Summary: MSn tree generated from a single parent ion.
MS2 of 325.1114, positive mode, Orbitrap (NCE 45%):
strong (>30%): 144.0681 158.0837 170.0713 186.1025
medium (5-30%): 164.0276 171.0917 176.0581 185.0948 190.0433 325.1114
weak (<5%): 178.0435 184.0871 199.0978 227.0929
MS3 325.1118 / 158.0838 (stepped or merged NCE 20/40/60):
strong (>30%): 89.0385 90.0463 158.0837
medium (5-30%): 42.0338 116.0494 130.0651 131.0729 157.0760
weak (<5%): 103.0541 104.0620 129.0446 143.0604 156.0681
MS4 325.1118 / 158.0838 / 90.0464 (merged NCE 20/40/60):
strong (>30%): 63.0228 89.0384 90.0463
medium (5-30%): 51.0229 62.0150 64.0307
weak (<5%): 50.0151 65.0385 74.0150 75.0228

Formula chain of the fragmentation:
C17H17N4OS+, minus C7H7N2OS gives C10H10N2+
1. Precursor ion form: [M+H]+
2. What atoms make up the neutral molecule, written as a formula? C17H16N4OS
3. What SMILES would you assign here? CC(=NNC(=O)Cc1cccs1)c1ccc(-n2ccnc2)cc1
4. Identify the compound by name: N'-{1-[4-(1H-imidazol-1-yl)phenyl]ethylidene}-2-(2-thienyl)acetohydrazide
